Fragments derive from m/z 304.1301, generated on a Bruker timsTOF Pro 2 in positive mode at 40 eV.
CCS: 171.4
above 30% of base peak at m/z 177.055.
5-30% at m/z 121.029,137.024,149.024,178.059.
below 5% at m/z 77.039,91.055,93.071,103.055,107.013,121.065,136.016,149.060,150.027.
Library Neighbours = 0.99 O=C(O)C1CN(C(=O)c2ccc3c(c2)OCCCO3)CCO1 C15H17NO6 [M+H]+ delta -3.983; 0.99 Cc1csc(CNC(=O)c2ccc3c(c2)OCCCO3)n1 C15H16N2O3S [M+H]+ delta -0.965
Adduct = [M+H]+
Formula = C15H17N3O4
Fragments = 177.055 C10H9O3+; 149.024 C8H5O3+; 137.024 C7H5O3+
Rdbe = 9
Smiles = C1CCOc2cc(C(=O)N(C)Cc3noc(C)n3)ccc2O1
